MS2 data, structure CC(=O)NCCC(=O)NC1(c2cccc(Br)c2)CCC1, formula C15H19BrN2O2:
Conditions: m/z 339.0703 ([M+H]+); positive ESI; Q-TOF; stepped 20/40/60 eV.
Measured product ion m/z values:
72.0448 (I=9) <C3H6NO+>
102.0467 (I=20)
114.0555 (I=91) <C5H8NO2+>
128.0624 (I=10) <C10H8+>
129.0705 (I=74) <C10H9+>
130.0780 (I=100) <C10H10+>
168.9657 (I=5) <C7H6Br+>
180.9653 (I=27) <C8H6Br+>
208.9966 (I=64) <C10H10Br+>
Collision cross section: 174.9
